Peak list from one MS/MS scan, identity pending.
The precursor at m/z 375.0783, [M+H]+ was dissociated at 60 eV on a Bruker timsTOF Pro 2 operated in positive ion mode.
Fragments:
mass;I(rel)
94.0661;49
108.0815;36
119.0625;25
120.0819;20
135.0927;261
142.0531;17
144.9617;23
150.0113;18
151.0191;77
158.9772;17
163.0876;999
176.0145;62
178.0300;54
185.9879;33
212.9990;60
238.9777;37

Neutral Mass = 374.0701
Fragments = 238.9777 C10H5Cl2N2O+, 212.9990 C9H7Cl2N2+, 108.0815 C7H10N+
Formula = C18H16Cl2N4O
Name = 1-(3,4-dichlorophenyl)-N-(2,4,6-trimethylpyridin-3-yl)-1H-pyrazole-3-carboxamide
Smiles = Cc1cc(C)nc(C)c1NC(=O)c1ccn(-c2ccc(Cl)c(Cl)c2)n1
